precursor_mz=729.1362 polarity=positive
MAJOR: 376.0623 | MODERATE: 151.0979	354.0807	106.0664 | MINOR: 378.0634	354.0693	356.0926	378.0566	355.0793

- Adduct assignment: [2M+Na]+
- Write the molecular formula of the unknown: C16H16FNO5S
- Rings/DBs: 9
- SMILES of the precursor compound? CC(O)CN(c1ccccc1)S(=O)(=O)c1ccc(F)c(C(=O)O)c1
- MS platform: Bruker timsTOF Pro 2
- CE: stepped 20/40/60 eV
- Collision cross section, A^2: 262.5
